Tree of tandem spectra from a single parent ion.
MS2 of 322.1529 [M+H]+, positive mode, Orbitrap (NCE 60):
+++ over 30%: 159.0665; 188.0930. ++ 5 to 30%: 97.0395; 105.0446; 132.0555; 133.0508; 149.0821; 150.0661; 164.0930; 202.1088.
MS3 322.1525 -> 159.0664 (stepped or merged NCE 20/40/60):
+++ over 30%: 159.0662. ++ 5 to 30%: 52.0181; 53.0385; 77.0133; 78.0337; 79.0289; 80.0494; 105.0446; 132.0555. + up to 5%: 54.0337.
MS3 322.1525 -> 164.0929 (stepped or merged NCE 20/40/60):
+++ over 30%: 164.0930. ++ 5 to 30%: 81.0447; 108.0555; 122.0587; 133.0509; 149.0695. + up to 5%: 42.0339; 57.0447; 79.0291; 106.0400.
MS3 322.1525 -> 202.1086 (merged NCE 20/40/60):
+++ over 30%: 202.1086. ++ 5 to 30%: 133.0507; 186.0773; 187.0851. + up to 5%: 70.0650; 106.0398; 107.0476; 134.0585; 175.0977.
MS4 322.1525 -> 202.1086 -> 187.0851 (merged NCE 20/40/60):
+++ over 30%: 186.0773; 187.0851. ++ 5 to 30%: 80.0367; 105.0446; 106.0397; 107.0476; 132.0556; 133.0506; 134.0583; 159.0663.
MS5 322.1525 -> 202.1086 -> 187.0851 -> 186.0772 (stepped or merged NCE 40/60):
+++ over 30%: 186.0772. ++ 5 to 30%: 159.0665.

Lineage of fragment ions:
C15H16N9+ -(C7H9N5)-> C8H7N4+
C15H16N9+ -(C8H6N4)-> C7H10N5+
C15H16N9+ -(C5H4N4)-> C10H12N5+ -(CH3)-> C9H9N5+ -(H)-> C9H8N5+
1. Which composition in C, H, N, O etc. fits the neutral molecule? C15H15N9
2. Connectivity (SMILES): CN(c1ncnc2c1ncn2C)C1CN(c2nccnc2C#N)C1
